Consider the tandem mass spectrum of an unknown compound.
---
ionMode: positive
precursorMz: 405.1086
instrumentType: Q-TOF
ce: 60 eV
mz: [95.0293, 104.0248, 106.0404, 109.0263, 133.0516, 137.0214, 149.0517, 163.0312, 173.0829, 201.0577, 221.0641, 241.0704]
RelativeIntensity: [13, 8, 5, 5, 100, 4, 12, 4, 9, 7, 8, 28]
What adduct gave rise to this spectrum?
[M+H]+
Determine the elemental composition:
C18H12F4N6O
Connectivity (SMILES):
N#Cc1nccc(N2CCC(c3nc(-c4cccc(F)c4)no3)(C(F)(F)F)C2)n1
